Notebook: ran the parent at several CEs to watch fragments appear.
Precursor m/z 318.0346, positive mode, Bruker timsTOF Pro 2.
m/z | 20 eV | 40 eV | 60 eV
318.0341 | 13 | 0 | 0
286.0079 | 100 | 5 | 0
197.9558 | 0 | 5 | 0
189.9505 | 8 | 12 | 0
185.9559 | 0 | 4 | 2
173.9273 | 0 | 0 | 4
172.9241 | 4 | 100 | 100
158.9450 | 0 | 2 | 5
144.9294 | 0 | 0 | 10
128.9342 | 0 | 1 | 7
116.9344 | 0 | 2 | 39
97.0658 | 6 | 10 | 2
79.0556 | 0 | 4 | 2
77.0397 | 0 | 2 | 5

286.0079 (C11H13BrNO3+) rules the low-energy spectrum, and 172.9241 (C5H2BrO2+) rules the high-energy one.
Precursor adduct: [M+H]+. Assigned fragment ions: 286.0079 C11H13BrNO3+; 189.9505 C5H5BrNO2+; 172.9241 C5H2BrO2+; 116.9344 C3H2Br+; 97.0658 C6H9O+. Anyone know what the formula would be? C12H16BrNO4. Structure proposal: COCC(NC(=O)c1occc1Br)C1CCCO1. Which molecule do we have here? 3-bromo-N-[2-methoxy-1-(oxolan-2-yl)ethyl]furan-2-carboxamide.
